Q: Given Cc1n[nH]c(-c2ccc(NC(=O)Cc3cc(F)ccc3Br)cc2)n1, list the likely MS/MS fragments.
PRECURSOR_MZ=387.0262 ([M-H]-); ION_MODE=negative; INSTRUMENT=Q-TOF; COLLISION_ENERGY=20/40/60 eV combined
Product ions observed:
+++ (> 30 %) at m/z 78.9194 [Br-] / 199.0622 [C10H7N4O-].
++ (5–30 %) at m/z 186.9563 [C7H5BrF-] / 387.0286 [C17H13BrFN4O-].
+ (≤ 5 %) at m/z 128.0361 [C8H4N2-] / 128.0406 / 156.0324 / 172.0757.
Collision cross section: 187.8
